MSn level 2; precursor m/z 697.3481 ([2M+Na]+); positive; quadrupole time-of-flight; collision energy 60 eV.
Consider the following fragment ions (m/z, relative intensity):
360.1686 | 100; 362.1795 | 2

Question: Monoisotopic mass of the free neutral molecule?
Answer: 337.1790
Question: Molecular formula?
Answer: C20H23N3O2
Question: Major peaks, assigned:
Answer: 360.1686 C20H23N3NaO2+
